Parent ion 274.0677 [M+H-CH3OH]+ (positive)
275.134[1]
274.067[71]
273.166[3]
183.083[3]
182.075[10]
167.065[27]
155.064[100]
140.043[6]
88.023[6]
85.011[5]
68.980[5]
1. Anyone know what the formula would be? C11H19N3O3S2
2. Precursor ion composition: C10H16N3O2S2+
3. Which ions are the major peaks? 182.075 C8H12N3S+, 167.065 C8H11N2S+, 155.064 C7H11N2S+
4. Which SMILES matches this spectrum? O(C)CCS(=O)(=O)N1CCc2nc(N(C)C)sc2C1
5. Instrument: Bruker timsTOF Pro 2
6. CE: stepped 20/40/60 eV
7. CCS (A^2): 157.9
